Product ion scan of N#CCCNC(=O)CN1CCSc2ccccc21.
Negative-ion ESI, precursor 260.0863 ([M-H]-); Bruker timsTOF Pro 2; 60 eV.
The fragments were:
123.015	100
134.008	65
136.021	11
148.022	7
92.051	6
116.048	5
138.038	4
150.034	2
130.066	2
164.052	2
CCS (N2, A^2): 156.8
